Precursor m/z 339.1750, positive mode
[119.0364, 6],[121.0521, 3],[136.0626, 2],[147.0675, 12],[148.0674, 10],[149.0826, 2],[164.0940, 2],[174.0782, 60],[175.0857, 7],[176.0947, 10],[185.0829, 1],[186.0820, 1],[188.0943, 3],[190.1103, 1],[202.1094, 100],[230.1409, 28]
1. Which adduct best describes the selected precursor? [M+H]+
2. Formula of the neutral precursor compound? C15H20F2N6O
3. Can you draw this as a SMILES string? CCn1cnc2c(N3CCCCC3C(=O)NCC(F)F)ncnc21
4. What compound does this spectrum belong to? (2S)-N-(2,2-difluoroethyl)-1-(9-ethyl-9H-purin-6-yl)piperidine-2-carboxamide
5. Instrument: Bruker timsTOF Pro 2
6. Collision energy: 60 eV
7. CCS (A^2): 175.5
